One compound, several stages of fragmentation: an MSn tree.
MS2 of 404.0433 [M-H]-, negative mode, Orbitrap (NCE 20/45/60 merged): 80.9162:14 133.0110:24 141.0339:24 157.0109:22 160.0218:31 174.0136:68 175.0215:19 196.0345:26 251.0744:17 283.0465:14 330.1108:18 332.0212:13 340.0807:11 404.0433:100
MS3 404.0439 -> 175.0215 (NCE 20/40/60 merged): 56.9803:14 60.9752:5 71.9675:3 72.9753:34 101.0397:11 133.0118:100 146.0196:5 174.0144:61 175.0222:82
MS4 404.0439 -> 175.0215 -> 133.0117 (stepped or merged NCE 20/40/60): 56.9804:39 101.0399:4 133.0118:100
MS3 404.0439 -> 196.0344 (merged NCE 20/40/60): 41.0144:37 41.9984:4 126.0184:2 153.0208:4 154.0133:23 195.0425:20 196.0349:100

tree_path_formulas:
C19H15FNO4S2- -(C9H8FNO3S)-> C10H7OS- -(C2H2O)-> C8H5S-
C19H15FNO4S2- -(C6H7FNO4S)-> C13H8S-
Molecular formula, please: C19H16FNO4S2. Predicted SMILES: CCOC(=O)c1scc(-c2ccccc2)c1S(=O)(=O)Nc1ccccc1F. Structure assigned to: ethyl 3-[(2-fluorophenyl)sulfamoyl]-4-phenylthiophene-2-carboxylate.
